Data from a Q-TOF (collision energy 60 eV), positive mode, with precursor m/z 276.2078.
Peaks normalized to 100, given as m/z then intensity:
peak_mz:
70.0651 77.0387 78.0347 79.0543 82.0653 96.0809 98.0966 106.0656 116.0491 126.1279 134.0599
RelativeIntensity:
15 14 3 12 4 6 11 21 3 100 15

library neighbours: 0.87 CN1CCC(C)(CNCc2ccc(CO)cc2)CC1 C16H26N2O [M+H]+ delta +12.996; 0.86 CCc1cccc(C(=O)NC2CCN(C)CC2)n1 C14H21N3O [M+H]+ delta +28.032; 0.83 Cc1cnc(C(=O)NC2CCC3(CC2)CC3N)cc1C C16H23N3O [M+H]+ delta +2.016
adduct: [M+H]+
formula: C16H25N3O
precursor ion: C16H26N3O+
fragments: 134.0599 C8H8NO+; 126.1279 C8H16N+; 106.0656 C7H8N+; 77.0387 C6H5+; 70.0651 C4H8N+
smiles: C(N)(=O)c1cccc(CNCCC2CCN(C)CC2)c1
